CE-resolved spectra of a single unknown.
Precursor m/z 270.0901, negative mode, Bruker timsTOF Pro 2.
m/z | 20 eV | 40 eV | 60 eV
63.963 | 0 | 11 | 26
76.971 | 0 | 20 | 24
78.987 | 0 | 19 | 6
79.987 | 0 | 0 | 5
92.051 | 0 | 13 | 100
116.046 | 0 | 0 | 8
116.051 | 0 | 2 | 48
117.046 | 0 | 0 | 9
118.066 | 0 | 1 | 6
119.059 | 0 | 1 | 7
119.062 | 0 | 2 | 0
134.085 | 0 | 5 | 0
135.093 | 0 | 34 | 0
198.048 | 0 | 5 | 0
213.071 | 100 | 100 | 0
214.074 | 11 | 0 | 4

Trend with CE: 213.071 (C9H13N2O2S-) dominant early, 92.051 (C6H6N-) dominant late.
Adduct: [M-H]-
Formula: C11H17N3O3S
Smiles: CNC(=O)NC(C)c1ccccc1NS(C)(=O)=O
